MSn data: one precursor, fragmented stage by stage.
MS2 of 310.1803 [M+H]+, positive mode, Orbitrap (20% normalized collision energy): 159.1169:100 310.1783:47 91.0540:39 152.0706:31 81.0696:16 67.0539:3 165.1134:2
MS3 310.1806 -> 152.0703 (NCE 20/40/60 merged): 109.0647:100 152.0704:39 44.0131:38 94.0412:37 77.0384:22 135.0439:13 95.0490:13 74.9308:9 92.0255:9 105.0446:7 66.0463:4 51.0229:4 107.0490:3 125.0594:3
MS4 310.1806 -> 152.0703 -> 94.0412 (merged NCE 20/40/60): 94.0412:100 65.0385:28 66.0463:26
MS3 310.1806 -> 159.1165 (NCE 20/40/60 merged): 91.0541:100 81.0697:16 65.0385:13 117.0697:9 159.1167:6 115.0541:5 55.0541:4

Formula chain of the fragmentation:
C20H24NO2+ -(C12H14)-> C8H10NO2+ -(C2H4NO)-> C6H6O+
C20H24NO2+ -(C8H9NO2)-> C12H15+
What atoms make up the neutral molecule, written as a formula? C20H23NO2
2D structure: c1(C(NC(=O)c2cccc(OC)c2)C2CCCC2)ccccc1
